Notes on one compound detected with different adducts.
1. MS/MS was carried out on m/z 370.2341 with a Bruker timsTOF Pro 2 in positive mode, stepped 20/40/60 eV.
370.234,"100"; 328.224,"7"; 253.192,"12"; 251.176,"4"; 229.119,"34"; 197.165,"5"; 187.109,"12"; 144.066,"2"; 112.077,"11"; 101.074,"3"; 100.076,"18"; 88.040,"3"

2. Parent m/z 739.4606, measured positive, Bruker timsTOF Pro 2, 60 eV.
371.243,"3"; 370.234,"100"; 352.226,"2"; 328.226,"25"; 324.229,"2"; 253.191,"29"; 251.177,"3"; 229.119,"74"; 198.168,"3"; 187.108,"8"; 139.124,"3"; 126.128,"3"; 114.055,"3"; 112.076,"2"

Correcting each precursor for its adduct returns 369.2268 from 370.2341 as [M+H]+; 369.2267 from 739.4606 as [2M+H]+.
- Molecular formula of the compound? C18H31N3O5
- Which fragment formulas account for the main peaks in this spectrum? from the [2M+H]+ precursor, 370.234 C18H32N3O5+, 253.191 C14H25N2O2+, 251.177 C14H23N2O2+, 229.119 C10H17N2O4+, 187.108 C8H15N2O3+
- What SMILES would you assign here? CC(=O)N(CC(=O)O)CC1CN(CC(=O)NC2CCC(C)CC2)CCO1
- Chemical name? 2-{N-[(4-{[(4-methylcyclohexyl)carbamoyl]methyl}morpholin-2-yl)methyl]acetamido}acetic acid
